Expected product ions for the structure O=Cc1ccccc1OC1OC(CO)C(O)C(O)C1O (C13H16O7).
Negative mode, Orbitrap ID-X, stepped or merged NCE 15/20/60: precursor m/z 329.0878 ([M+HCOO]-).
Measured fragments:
  121.0288 ... 100.0 [C7H5O2-]
  44.9976 ... 70.5 [CHO2-]
  93.0339 ... 25.8 [C6H5O-]
  329.0877 ... 12.6
  283.0819 ... 3.8 [C13H15O7-]
  207.0504 ... 2.4
